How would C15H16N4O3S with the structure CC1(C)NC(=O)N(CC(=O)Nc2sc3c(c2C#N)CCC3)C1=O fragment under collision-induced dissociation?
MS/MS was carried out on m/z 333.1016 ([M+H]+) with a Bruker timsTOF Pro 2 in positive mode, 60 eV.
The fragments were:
70.065 46 C4H8N+
79.053 15
84.044 88 C4H6NO+
113.071 49 C5H9N2O+
116.049 11
119.060 9
136.020 13 C7H6NS+
160.018 9
163.029 11
163.034 9 C8H7N2S+
164.018 10 C8H6NOS+
165.022 11
177.050 9 C9H9N2S+
178.032 100 C9H8NOS+
205.039 10
205.042 30 C10H9N2OS+
